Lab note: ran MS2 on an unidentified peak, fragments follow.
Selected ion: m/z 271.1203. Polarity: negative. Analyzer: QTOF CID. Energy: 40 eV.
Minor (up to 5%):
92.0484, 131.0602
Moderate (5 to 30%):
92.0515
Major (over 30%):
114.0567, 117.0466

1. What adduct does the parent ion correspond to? [M-H]-
2. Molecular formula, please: C14H16N4O2
3. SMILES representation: O=C(O)C1CCCN1Cc1cnn(-c2ccccc2)n1
